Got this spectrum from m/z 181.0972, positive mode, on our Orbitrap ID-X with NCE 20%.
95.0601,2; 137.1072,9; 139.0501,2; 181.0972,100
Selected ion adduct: [M+H]+
Molecular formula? C9H12N2O2
Can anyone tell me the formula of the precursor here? C9H13N2O2+
Assign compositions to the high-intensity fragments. 137.1072 C8H13N2+
Which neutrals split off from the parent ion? CO2 (carbon dioxide) to 137.1072
Structure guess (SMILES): C1CCCc2c1nn(C)c2C(=O)O
